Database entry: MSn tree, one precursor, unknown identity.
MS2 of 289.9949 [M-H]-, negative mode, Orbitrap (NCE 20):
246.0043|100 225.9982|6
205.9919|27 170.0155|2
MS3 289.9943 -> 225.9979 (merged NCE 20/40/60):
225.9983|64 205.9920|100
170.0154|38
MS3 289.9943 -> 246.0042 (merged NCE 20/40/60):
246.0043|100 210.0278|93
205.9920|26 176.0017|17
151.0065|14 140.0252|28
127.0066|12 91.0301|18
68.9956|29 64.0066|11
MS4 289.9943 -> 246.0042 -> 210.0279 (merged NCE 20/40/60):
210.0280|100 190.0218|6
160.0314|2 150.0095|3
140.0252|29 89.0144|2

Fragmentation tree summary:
C10H4ClF3N3O2- -(CHFO2)-> C9H3ClF2N3-
C10H4ClF3N3O2- -(CO2)-> C9H4ClF3N3- -(ClH)-> C9H3F3N3-
formula: C10H5ClF3N3O2
smiles: O=C(O)c1cnn(-c2ncccc2Cl)c1C(F)(F)F
name: 1-(3-chloropyridin-2-yl)-5-(trifluoromethyl)-1H-pyrazole-4-carboxylic acid
